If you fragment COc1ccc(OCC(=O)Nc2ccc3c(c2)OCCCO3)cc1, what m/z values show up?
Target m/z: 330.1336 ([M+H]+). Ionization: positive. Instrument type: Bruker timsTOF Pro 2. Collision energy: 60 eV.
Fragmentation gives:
178.087:23 163.076:32 150.056:25 148.040:27 136.077:33 135.045:100 123.045:27 120.045:29 109.053:92 108.046:28 94.066:21 92.050:23 92.026:21 80.051:38 77.039:48
